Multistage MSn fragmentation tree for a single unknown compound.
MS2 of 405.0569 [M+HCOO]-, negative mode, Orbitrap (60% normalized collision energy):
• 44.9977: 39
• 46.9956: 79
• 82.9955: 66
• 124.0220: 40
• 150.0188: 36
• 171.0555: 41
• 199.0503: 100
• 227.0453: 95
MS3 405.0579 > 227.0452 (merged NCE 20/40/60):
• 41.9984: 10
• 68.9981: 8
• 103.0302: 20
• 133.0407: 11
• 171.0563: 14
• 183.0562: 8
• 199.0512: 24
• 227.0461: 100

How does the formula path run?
C18H17N2O5S2- -(C6H10O2S2)-> C12H7N2O3-
Question: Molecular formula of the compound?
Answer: C17H16N2O3S2
Question: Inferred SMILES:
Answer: CSc1ncccc1C(=O)NCC(O)(c1ccoc1)c1cccs1
